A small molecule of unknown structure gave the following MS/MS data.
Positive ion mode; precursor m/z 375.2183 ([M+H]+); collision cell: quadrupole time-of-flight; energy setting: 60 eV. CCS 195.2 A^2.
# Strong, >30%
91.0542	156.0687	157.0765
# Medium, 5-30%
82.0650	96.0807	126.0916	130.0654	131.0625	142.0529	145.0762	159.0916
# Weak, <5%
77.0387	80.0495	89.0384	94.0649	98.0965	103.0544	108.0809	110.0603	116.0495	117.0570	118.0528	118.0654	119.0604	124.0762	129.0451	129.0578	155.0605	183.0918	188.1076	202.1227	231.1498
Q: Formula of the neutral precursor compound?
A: C23H26N4O
Q: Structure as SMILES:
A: Cc1nc2ccccc2nc1CN1CCC(C(=O)NCc2ccccc2)CC1
Q: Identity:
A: N-benzyl-1-[(3-methylquinoxalin-2-yl)methyl]piperidine-4-carboxamide
